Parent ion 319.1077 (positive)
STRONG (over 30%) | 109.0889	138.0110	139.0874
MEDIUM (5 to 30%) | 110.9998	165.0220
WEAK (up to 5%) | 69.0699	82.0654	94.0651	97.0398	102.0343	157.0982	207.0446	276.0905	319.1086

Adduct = [M+H]+
Candidate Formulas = C12H19F4O3P (-1.2 ppm), C14H15ClN6O (+2.6 ppm), C9H20F2N4O2S2 (+2.7 ppm), C19H17ClF2 (+5.5 ppm), C11H19ClN6OS (-8.0 ppm); 72 CHNOPSFCl formulas within 10 ppm
Formula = C14H15ClN6O
Fragments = 139.0874 C7H11N2O+; 110.9998 C6H4Cl+; 97.0398 C4H5N2O+
Smiles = CC(C)Cc1nc(Cn2nnc(-c3ccc(Cl)cc3)n2)no1
Instrument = Bruker timsTOF Pro 2
Collision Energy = 40 eV
Ccs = 181.5
